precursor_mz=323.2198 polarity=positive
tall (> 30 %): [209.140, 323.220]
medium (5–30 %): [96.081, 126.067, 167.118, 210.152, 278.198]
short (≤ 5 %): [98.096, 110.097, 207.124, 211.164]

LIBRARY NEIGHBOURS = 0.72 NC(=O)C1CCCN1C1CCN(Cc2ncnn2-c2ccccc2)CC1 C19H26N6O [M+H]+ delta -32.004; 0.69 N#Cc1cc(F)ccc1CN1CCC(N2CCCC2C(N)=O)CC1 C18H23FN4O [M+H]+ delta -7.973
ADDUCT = [M+H]+
NEUTRAL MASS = 322.2117
FORMULA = C15H26N6O2
RDBE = 6
NAME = 1-(1-{[3-(dimethylamino)-1,2,4-oxadiazol-5-yl]methyl}piperidin-4-yl)pyrrolidine-2-carboxamide
SMILES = CN(C)c1noc(CN2CCC(N3CCCC3C(N)=O)CC2)n1
INSTRUMENT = Bruker timsTOF Pro 2
COLLISION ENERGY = 20 eV
CCS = 174.7
